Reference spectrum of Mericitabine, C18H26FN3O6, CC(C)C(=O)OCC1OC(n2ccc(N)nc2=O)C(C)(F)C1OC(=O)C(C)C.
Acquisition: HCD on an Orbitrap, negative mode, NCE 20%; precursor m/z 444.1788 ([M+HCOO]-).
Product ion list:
≤ 5 %: 328.130
5–30 %: 355.166; 378.165; 44.998; 41.998
> 30 %: 87.045; 308.124; 398.172
